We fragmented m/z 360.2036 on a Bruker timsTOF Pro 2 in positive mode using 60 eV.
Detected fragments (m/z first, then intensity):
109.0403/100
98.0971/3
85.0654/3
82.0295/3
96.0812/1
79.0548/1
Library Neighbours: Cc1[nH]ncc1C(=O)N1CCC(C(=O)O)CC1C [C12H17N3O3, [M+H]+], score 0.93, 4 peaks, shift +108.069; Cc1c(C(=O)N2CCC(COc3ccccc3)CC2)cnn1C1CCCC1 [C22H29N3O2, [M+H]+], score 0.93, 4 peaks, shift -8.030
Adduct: [M+H]+
Candidate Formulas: C18H25N5O3 (+1.6 ppm), C12H26N9O2P (+4.5 ppm), C13H31F2N5S2 (-7.2 ppm); 40 CHNOPSFCl formulas within 10 ppm
Formula: C18H25N5O3
Fragments: 109.0403 C5H5N2O+, 98.0971 C6H12N+
Groups: amide, methoxy, pyrazole
Smiles: o1nc(C2CCCCCN2C(=O)C(OC)C2CC2)nc1-c1cnn(C)c1
